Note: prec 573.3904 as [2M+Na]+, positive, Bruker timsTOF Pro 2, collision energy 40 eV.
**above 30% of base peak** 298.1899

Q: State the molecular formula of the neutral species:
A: C16H25N3O
Q: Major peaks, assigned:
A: 298.1899 C16H25N3NaO+
